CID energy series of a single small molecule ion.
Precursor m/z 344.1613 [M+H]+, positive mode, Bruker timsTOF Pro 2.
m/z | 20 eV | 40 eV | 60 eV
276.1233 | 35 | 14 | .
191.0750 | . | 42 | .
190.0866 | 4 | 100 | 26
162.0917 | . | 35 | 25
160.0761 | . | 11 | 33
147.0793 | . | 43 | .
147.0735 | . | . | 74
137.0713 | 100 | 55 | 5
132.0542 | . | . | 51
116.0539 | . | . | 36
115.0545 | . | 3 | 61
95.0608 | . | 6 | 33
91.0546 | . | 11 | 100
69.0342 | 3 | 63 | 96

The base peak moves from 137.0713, C7H9N2O+, at the lowest energy to 91.0546, C7H7+, at the highest.
Determine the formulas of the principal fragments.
276.1233 C15H18NO4+, 190.0866 C11H12NO2+, 162.0917 C10H12NO+, 160.0761 C10H10NO+, 147.0793 C10H11O+, 137.0713 C7H9N2O+, 132.0542 C7H6N3+, 115.0545 C9H7+
Composition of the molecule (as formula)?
C18H21N3O4
Write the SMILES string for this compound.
COc1ccc(C(=O)O)c2c1CN(C(=O)CC(C)n1cccn1)CC2
